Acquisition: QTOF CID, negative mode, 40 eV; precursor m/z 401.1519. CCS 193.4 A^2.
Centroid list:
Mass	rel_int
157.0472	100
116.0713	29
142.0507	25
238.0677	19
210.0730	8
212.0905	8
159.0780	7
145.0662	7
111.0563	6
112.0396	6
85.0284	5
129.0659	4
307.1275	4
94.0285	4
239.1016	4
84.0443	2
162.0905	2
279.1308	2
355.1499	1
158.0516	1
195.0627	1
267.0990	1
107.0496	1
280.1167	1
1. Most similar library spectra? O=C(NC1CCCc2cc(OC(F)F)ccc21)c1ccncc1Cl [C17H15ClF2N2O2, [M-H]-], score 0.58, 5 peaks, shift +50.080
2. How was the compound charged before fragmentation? [M+HCOO]-
3. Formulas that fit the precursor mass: C17H22F2N2O4 (-3.0 ppm), C12H20N8O5 (-5.5 ppm), C18H20F4N2O (+7.1 ppm), C14H30Cl2N4S (-8.8 ppm); 66 CHNOPSFCl formulas within 10 ppm
4. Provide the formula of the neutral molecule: C17H22F2N2O4
5. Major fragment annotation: 157.0472 C8H7F2O-; 142.0507 C6H8NO3-; 116.0713 C5H10NO2-
6. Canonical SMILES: C1OCC1(CO)CNC(=O)NC1CCCc2cc(OC(F)F)ccc21
7. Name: 1-[6-(difluoromethoxy)-1,2,3,4-tetrahydronaphthalen-1-yl]-3-{[3-(hydroxymethyl)oxetan-3-yl]methyl}urea
